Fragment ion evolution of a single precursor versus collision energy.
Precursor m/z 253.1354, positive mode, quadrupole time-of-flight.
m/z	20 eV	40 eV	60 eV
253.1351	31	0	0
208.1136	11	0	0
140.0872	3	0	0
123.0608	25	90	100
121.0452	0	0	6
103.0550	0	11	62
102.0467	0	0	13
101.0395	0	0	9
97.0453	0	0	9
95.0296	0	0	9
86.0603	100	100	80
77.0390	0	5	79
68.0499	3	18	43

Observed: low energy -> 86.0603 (C4H8NO+) base peak; high energy -> 123.0608 (C8H8F+) base peak.
1. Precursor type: [M+H]+
2. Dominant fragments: 208.1136 C12H15FNO+; 123.0608 C8H8F+; 102.0467 C8H6+; 86.0603 C4H8NO+; 77.0390 C6H5+; 68.0499 C4H6N+
3. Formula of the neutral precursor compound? C13H17FN2O2
4. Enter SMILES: Cc1ccc(CNC(=O)C2CC(O)CN2)cc1F
5. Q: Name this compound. N-[(3-fluoro-4-methylphenyl)methyl]-4-hydroxypyrrolidine-2-carboxamide
